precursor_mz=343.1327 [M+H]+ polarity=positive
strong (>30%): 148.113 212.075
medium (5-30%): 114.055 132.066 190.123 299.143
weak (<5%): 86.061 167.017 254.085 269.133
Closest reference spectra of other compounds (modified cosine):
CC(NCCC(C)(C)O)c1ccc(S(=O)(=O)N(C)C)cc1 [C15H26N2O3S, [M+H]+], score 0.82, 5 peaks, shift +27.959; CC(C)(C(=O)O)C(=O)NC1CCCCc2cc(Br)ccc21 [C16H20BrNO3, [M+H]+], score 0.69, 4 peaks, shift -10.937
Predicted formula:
C15H22N2O5S
Does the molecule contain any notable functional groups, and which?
carboxylic acid; amide; sulfonamide; benzene ring
Can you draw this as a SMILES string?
CC(NC(=O)C(C)(C)C(=O)O)c1ccc(S(=O)(=O)N(C)C)cc1
MS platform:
Bruker timsTOF Pro 2
Collision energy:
20 eV
Collision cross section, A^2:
181.3
